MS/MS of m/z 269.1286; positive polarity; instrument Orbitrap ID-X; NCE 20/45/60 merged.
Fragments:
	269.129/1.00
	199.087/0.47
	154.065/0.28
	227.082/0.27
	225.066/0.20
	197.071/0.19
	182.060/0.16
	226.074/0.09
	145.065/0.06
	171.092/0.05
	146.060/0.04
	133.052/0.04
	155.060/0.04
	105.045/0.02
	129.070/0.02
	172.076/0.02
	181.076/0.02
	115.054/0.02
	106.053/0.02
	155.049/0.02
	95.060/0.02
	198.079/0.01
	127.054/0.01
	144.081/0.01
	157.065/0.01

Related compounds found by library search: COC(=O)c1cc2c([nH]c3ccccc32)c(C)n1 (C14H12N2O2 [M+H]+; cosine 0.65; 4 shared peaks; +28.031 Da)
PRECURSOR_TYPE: [M+H]+
Possible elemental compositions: C16H16N2O2 (+0.5 ppm), C13H20ClF3 (+2.8 ppm), C11H19F3N2S (-2.9 ppm); 10 CHNOPSFCl formulas within 5 ppm
Which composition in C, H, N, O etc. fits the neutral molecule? C16H16N2O2
What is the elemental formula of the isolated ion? C16H17N2O2+
Q: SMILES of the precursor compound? CC(C)Oc1ccccc1-c1cnc2c(c1)CC(=O)N2
